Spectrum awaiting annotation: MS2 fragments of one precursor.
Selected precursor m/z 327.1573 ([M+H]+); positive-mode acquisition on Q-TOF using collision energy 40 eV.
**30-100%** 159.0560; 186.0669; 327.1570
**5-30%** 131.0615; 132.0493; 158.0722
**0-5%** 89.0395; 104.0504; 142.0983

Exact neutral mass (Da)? 326.1491. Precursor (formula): C16H19N6O2+. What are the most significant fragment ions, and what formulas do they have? 186.0669 C10H8N3O+, 158.0722 C9H8N3+, 104.0504 C7H6N+. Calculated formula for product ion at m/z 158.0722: C9H8N3+. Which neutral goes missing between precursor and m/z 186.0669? C6H11N3O. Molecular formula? C16H18N6O2. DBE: 11. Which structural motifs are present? amide, urea, benzene ring, piperazine. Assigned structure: O=C1NCC2CN(C(=O)c3ccc(-n4cncn4)cc3C)CCN12.
